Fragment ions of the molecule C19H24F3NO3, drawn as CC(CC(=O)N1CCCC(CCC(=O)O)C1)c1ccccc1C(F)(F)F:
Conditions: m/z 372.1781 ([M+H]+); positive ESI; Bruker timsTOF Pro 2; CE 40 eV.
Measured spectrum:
[352.1731,70] C19H24F2NO3+
[332.1668,21] C19H23FNO3+
[312.1603,15] C19H22NO3+
[173.0597,17]
[158.1185,13] C8H16NO2+
[140.1080,100] C8H14NO+
[129.0708,18]
[123.0815,13]
[97.0659,19] C6H9O+
[96.0824,39] C6H10N+
[95.0866,29] C7H11+
[81.0713,14] C6H9+
